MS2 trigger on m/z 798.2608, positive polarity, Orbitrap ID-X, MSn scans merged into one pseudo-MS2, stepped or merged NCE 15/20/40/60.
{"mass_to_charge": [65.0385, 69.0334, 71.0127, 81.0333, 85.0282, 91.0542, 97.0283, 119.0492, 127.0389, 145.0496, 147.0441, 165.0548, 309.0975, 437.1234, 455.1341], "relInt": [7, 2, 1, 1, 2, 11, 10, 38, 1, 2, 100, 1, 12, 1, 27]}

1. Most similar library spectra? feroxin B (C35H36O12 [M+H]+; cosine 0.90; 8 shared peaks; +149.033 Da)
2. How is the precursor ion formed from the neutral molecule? [M+NH4]+
3. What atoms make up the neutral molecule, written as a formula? C39H40O17
4. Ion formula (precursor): C39H44NO17+
5. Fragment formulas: 455.1341 C24H23O9+; 147.0441 C9H7O2+; 119.0492 C8H7O+
6. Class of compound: Hydroxycinnamic acids and derivatives
7. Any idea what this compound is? Myricadenin A
8. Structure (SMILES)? O=C(C=Cc1ccc(O)cc1)OCC1OC(OC2(CO)OC(CO)C(OC(=O)C=Cc3ccc(O)cc3)C2O)C(OC(=O)C=Cc2ccc(O)cc2)C(O)C1O
